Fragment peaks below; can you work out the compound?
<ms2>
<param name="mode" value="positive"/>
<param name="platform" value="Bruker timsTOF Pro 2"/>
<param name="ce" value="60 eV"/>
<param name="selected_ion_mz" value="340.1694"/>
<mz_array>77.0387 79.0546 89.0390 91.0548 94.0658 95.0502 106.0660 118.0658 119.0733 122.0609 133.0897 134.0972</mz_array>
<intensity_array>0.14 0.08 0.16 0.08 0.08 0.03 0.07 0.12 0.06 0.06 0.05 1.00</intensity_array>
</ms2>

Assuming [M+H]+, what neutral mass results? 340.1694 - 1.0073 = 339.1621 Da.
formula_candidates=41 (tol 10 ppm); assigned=C16H25N3O3S; error=+1.4 ppm; rdbe=6
Main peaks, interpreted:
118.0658 C8H8N+, loss of C8H18N2O3S
106.0660 C7H8N+, loss of C9H18N2O3S
94.0658 C6H8N+, loss of C10H18N2O3S
91.0548 C7H7+, loss of C9H19N3O3S; benzyl/tropylium
89.0390 C7H5+, loss of C9H21N3O3S
79.0546 C6H7+, loss of C10H19N3O3S
77.0387 C6H5+, loss of C10H21N3O3S; phenyl
Best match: CN(C)S(=O)(=O)c1ccc(CNC(=O)NC2CCCCC2)cc1 [C16H25N3O3S]
